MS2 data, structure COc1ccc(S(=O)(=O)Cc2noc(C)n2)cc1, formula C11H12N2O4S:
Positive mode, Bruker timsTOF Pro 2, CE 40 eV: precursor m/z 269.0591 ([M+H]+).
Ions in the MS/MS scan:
78.047	431 <C6H6+>
91.055	86 <C7H7+>
93.034	81 <C6H5O+>
98.048	170 <C4H6N2O+>
108.057	999 <C7H8O+>
119.061	104
120.069	218
132.068	178
136.076	184
148.064	422
155.017	280 <C7H7O2S+>
163.087	108
